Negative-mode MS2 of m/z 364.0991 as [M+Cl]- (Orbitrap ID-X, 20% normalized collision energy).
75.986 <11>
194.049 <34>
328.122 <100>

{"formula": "C15H23NO5S", "groups": "alcohol, methoxy, sulfonamide, benzene ring", "smiles": "COc1ccc(CCS(=O)(=O)NCC2(O)CCOCC2)cc1"}
